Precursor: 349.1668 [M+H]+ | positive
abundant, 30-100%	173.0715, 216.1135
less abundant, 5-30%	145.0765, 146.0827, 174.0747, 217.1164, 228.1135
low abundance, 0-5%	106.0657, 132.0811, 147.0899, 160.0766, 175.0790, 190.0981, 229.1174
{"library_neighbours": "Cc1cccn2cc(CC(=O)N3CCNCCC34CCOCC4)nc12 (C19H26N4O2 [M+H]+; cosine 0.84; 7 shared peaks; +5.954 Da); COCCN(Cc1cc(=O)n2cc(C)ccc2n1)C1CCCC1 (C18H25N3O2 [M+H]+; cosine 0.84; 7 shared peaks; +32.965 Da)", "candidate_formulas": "C12H22ClFN8O (+1.8 ppm), C18H25N2O3P (-2.2 ppm), C20H20N4O2 (+2.6 ppm), C10H26F2N6OS2 (+5.1 ppm), C9H26ClFN8OS (-7.9 ppm); 60 CHNOPSFCl formulas within 10 ppm", "formula": "C20H20N4O2", "precursor_ion": "C20H21N4O2+", "fragments": "216.1135 C12H14N3O+; 173.0715 C10H9N2O+; 145.0765 C9H9N2+", "smiles": "Cc1nc2cc(C(=O)NC3CCN(c4ccccc4)C3=O)ccc2n1C", "instrument": "Bruker timsTOF Pro 2", "collision_energy": "40 eV", "ccs": "197.8"}
